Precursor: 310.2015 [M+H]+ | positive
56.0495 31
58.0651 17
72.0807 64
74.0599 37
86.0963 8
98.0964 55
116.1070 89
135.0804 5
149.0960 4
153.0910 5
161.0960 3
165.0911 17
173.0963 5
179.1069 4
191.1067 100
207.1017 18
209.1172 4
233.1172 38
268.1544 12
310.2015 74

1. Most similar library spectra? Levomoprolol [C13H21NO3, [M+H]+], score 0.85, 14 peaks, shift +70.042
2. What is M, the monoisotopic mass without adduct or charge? 309.1940
3. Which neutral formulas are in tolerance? C17H27NO4 (+0.7 ppm), C14H28FNO5 (-3.0 ppm), C18H23N5 (-3.6 ppm), C11H28N5O3P (+4.0 ppm); 7 CHNOPSFCl formulas within 5 ppm
4. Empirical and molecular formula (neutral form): C17H27NO4
5. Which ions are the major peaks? 191.1067 C12H15O2+, 116.1070 C6H14NO+, 72.0807 C4H10N+
6. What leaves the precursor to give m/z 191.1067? C5H13NO2
7. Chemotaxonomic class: Benzenoids / Phenol esters
8. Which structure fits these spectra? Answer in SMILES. c1(C)c(C)c(OCC(O)CNC(C)C)cc(C)c1OC(C)=O
9. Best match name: Metipranolol
10. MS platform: Orbitrap ID-X
11. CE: NCE 30%
